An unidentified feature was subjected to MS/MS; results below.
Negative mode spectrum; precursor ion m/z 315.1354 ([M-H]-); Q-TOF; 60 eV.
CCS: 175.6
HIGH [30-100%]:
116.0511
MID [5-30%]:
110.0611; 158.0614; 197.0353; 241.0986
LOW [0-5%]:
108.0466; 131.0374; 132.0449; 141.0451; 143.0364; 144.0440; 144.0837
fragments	241.0986 C14H13N2O2-; 197.0353 C11H5N2O2-; 158.0614 C10H8NO-; 116.0511 C8H6N-; 110.0611 C6H8NO-
formula	C17H20N2O4
smiles	O=C(O)C1(O)CCCN(C(=O)c2cn(CC)c3ccccc23)C1
